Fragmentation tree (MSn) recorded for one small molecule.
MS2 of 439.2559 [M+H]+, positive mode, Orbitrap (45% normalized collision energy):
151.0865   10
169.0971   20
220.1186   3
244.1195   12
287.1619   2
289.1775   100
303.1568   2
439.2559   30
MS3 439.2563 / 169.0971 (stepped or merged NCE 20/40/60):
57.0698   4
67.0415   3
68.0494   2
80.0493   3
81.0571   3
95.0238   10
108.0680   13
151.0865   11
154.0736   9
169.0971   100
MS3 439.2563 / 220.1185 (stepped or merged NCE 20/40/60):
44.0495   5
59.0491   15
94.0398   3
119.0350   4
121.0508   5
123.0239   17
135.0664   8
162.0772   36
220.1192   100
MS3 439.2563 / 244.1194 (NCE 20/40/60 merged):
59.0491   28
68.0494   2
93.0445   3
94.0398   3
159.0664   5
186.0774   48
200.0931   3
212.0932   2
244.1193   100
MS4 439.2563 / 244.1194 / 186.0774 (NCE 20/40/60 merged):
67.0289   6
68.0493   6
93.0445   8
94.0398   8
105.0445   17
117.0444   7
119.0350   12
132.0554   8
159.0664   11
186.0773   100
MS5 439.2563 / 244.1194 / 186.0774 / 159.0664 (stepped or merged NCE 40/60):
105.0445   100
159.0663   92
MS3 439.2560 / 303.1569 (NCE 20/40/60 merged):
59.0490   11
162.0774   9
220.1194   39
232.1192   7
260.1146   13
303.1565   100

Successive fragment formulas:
C22H31N8O2+, minus C12H17N3O gives C10H14N5O+
C22H31N8O2+, minus C10H17N3O gives C12H14N5O+, minus C3H6O gives C9H8N5+, minus CHN gives C8H7N4+
C22H31N8O2+, minus C8H12N2 gives C14H19N6O2+
{"formula": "C22H30N8O2", "smiles": "COCCn1cnc2c(N3CC4CN(C(=O)c5cc(C(C)(C)C)[nH]n5)CC4C3)ncnc21"}
